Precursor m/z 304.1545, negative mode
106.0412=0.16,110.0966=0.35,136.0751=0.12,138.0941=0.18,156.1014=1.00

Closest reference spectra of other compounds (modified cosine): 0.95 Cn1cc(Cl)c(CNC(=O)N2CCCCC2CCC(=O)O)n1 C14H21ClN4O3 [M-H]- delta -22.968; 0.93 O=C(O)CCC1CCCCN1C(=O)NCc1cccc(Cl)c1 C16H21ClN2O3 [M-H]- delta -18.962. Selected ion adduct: [M-H]-. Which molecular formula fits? C17H23NO4. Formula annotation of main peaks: 156.1014 C8H14NO2-; 136.0751 C8H10NO-; 110.0966 C7H12N-; 106.0412 C7H6O-. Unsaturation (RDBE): 7. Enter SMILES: COc1cccc(CC(=O)N2CCCCC2CCC(=O)O)c1. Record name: 3-{1-[2-(3-methoxyphenyl)acetyl]piperidin-2-yl}propanoic acid. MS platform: Bruker timsTOF Pro 2. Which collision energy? 60 eV. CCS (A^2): 248.4.
